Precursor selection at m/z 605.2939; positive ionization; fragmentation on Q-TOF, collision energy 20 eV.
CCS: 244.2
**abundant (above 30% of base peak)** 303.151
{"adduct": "[2M+H]+", "formula": "C17H19FN2O2"}
